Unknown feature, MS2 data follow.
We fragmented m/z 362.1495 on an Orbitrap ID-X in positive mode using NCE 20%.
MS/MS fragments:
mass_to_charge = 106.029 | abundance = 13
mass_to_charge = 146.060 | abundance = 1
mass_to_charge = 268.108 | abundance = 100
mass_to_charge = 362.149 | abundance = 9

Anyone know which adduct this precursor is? [M+H]+
Identify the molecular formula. C21H19N3O3
Write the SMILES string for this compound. COc1ccc(C=NNC(=O)c2cccnc2)cc1COc1ccccc1
